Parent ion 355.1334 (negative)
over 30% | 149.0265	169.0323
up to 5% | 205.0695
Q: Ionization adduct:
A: [M+HCOO]-
Q: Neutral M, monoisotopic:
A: 310.1354
Q: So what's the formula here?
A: C13H16F2N6O
Q: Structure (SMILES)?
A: CCCC1C(=O)NCCN1c1ccc2nnc(C(F)F)n2n1
Q: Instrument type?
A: Bruker timsTOF Pro 2
Q: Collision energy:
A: 60 eV
Q: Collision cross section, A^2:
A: 181.1
